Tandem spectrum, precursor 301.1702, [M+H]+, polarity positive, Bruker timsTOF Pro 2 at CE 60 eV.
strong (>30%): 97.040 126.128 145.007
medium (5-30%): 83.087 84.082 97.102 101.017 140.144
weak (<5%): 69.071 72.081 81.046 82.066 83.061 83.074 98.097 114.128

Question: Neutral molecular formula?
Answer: C13H24N4O2S
Question: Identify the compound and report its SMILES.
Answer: Cn1nccc1S(=O)(=O)NCCN1CCCC(C)(C)C1
Question: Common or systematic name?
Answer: N-[2-(3,3-dimethylpiperidin-1-yl)ethyl]-1-methyl-1H-pyrazole-5-sulfonamide
